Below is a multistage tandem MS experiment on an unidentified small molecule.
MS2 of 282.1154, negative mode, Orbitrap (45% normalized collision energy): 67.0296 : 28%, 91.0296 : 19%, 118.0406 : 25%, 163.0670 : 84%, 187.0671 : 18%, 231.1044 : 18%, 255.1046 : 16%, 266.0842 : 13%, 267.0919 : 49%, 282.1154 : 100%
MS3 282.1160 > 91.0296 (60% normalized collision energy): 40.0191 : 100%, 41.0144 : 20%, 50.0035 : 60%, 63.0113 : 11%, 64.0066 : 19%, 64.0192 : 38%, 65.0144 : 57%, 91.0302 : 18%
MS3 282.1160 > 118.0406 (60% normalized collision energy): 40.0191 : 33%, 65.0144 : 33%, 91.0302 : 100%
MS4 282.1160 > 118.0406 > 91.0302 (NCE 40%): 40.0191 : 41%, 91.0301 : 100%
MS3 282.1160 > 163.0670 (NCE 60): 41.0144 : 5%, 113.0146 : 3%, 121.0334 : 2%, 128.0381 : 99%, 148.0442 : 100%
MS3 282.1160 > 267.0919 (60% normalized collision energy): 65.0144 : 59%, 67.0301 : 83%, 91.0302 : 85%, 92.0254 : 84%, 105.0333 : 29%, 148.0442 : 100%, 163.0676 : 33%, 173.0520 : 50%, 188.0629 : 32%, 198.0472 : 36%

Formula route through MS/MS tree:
C15H13FN5- -(CH3)-> C14H10FN5-
Adduct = [M-H]-
Formula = C15H14FN5
Smiles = CCc1cc(Nc2cc(-n3ccnc3)ncn2)ccc1F
